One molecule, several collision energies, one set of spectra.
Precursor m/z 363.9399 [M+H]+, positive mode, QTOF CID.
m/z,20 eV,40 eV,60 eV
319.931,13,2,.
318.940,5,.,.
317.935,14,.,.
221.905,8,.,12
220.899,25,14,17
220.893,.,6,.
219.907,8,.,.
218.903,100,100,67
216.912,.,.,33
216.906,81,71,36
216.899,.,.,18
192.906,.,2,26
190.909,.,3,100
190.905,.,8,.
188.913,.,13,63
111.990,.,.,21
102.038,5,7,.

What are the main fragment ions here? 317.935 C11H10BrClNOS+, 216.906 C7H3BrClO+. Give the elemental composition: C12H11BrClNO3S. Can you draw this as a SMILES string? O=C(NC1(C(=O)O)CCSC1)c1ccc(Br)cc1Cl.
